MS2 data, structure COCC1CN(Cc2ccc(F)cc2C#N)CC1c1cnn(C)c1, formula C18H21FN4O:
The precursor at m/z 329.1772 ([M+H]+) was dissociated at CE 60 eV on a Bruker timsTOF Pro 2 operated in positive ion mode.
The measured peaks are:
above 30% of base peak | 134.041
5-30% | 95.061 107.030
below 5% | 94.066 189.083
